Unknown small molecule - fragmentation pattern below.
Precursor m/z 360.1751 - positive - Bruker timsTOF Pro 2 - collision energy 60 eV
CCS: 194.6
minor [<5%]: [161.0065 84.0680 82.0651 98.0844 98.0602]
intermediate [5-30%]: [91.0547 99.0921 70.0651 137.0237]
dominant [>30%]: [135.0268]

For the [M+H]+ case the neutral comes to 360.1751 - 1.0073 = 359.1678 Da.
64 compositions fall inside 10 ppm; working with C19H25N3O2S (+3.0 ppm; RDBE 9).
My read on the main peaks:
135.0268 C8H7S+, loss of C11H19N3O2
99.0921 C5H11N2+, loss of C14H15NO2S
91.0547 C7H7+, loss of C12H19N3O2S; benzyl/tropylium
70.0651 C4H8N+, loss of C15H18N2O2S; pyrrolinium (proline/pyrrolidine immonium)
Fragment-to-structure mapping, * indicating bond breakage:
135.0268 *C1Cc2ccccc2S1
99.0921 *CN1CCN(*)CC1
91.0547 *Cc1ccccc1*
70.0651 *N1CCCC1
What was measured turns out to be C1CN(C(=O)C2Cc3ccccc3S2)CCN1CC(=O)N1CCCC1, i.e. C19H25N3O2S.
